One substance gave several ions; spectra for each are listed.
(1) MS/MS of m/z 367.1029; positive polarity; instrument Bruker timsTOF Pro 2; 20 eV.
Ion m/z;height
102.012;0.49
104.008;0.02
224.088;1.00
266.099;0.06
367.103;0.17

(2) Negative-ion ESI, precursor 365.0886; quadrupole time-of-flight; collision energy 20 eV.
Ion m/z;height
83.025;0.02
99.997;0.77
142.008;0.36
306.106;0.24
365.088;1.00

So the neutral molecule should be 366.0956 from 367.1029 as [M+H]+, 366.0959 from 365.0886 as [M-H]-.
Based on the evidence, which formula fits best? C19H15FN4OS
Identify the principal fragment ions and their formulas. from the [M+H]+ precursor, 224.088 C15H11FN+, 102.012 C2H4N3S+
Annotated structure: O=C(CCc1c(-c2ccccc2)[nH]c2ccc(F)cc12)Nc1nncs1
Name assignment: 3-(5-fluoro-2-phenyl-1H-indol-3-yl)-N-(1,3,4-thiadiazol-2-yl)propanamide
